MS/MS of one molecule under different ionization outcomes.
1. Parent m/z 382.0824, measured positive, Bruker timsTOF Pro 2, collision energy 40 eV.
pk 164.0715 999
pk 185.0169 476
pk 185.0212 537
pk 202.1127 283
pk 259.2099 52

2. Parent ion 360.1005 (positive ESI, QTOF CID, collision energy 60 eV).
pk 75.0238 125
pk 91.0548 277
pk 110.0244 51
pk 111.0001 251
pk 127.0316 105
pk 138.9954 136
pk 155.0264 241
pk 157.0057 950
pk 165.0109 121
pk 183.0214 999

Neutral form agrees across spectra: 359.0932 from 382.0824 as [M+Na]+, 359.0932 from 360.1005 as [M+H]+.
Write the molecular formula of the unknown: C19H18ClNO4. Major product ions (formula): from the [M+H]+ precursor, 183.0214 C9H8ClO2+, 157.0057 C7H6ClO2+, 155.0264 C8H8ClO+, 111.0001 C6H4Cl+, 91.0548 C7H7+. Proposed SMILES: O=C1C2C3C=CC(CC3)C2C(=O)N1Cc1cc2c(cc1Cl)OCCO2.
